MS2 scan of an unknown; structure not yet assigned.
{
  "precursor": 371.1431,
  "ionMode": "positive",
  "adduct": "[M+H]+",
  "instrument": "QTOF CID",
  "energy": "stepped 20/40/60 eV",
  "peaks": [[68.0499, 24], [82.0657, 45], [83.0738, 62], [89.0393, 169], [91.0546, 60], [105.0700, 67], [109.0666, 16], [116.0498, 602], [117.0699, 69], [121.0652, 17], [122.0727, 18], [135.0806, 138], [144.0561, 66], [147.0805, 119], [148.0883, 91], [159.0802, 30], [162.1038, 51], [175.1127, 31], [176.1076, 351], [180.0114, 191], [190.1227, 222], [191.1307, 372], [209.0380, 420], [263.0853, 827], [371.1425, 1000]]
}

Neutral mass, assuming [M+H]+: 371.1431 - 1.0073 = 370.1358 Da.
105 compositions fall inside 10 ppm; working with C20H22N2O3S (+1.9 ppm; RDBE 11).
Fragment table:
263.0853 C13H15N2O2S+, loss of C7H8O
209.0380 C9H9N2O2S+, loss of C11H14O
191.1307 C12H17NO+, loss of C8H6NO2S
190.1227 C12H16NO+, loss of C8H7NO2S
180.0114 C8H6NO2S+, loss of C12H17NO
176.1076 C11H14NO+, loss of C9H9NO2S
135.0806 C9H11O+, loss of C11H12N2O2S
116.0498 C8H6N+, loss of C12H17NO3S
89.0393 C7H5+, loss of C13H18N2O3S
Observed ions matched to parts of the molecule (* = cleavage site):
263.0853 *C1CCN(S(=O)(=O)c2ccc(C#N)cc2C)CC1
191.1307 *N1CCC(c2cccc(OC)c2)CC1
190.1227 *N1CCC(c2cccc(OC)c2)CC1
180.0114 *S(=O)(=O)c1ccc(C#N)cc1C
Annotated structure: 4-{[4-(3-methoxyphenyl)piperidin-1-yl]sulfonyl}-3-methylbenzonitrile (C20H22N2O3S), COc1cccc(C2CCN(S(=O)(=O)c3ccc(C#N)cc3C)CC2)c1
